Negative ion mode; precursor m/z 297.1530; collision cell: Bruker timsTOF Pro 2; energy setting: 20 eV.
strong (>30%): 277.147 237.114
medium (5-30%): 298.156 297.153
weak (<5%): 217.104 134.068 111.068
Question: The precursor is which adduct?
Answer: [M-H]-
Question: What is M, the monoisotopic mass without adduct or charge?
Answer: 298.1605
Question: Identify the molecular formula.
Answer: C14H20F2N4O
Question: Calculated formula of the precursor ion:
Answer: C14H19F2N4O-
Question: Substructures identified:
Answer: amide
Question: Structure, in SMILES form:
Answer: Cc1nnc(CNC(=O)C2CCC(F)(F)CC2)n1C1CC1
